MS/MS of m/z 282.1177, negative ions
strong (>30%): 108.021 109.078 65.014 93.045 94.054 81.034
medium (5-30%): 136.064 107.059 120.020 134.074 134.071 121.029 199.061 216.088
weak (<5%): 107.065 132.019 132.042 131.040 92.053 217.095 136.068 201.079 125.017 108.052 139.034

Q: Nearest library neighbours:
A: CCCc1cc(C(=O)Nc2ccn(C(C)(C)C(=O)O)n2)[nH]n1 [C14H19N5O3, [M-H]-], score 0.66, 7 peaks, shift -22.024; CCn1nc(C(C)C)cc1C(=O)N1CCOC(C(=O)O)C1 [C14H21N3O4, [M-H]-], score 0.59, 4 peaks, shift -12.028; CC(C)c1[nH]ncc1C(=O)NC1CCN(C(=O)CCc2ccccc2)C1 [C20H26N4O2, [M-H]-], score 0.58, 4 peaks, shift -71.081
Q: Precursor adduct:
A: [M-H]-
Q: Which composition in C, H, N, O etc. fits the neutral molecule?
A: C12H15F2N5O
Q: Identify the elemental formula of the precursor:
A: C12H14F2N5O-
Q: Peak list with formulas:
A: 120.020 C5H2N3O-, 109.078 C6H9N2-, 108.021 C4H2N3O-, 93.045 C5H5N2-, 65.014 C3HN2-
Q: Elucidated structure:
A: CC(C)c1cc(C(=O)Nc2cnn(CC(F)F)c2)n[nH]1
Q: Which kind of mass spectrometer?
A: Bruker timsTOF Pro 2
Q: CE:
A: 60 eV
Q: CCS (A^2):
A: 169.9
